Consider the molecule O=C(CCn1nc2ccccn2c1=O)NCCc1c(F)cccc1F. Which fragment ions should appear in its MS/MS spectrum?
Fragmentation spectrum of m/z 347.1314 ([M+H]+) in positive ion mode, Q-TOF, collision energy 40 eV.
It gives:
|mz|norm. int.|Ion|
|:-:|:-:|:-:|
|212.0890|5|C11H12F2NO+|
|190.0621|4|C9H8N3O2+|
|148.0511|13|C7H6N3O+|
|141.0516|21|C8H7F2+|
|136.0511|100|C6H6N3O+|
|121.0452|3|C8H6F+|
|93.0452|3||
CCS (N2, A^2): 175.8
